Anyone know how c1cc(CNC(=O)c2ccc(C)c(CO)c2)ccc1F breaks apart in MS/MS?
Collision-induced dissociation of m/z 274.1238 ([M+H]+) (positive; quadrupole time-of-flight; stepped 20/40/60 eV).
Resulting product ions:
mz_values = [274.1244, 149.0601, 148.0761, 109.0451, 83.0291]
intensity_values = [14, 14, 3, 100, 13]
ann = ["C16H17FNO2+", "C9H9O2+", "C9H10NO+", "C7H6F+", ""]
Ion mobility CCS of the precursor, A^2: 167.3
